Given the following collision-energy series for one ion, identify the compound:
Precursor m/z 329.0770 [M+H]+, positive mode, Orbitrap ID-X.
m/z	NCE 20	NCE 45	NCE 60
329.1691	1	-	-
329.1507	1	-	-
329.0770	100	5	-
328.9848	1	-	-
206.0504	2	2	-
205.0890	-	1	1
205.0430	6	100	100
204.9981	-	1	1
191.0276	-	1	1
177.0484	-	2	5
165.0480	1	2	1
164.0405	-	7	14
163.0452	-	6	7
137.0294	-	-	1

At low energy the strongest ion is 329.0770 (C17H17N2OS2+), but at high energy 205.0430 (C10H9N2OS+) outgrows it.
Major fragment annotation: 205.0430 C10H9N2OS+, 164.0405 C8H8N2S+
Candidate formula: C17H16N2OS2
Canonical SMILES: C(Sc1ccc(C)cc1)C(=O)Nc1ccc2nc(C)sc2c1
